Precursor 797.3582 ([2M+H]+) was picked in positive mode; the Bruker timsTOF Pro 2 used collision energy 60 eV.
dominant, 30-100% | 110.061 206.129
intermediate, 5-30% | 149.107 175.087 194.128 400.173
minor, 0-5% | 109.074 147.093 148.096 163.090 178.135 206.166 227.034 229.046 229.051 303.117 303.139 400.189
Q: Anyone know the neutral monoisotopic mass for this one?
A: 398.1754
Q: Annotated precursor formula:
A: C42H47F2N8O6+
Q: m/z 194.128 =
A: C10H16N3O+
Q: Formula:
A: C21H23FN4O3
Q: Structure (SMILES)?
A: C1C(=O)N(C)C(c2cnn(C)c2C)C1CNC(=O)c1cc2c(C)ccc(F)c2o1
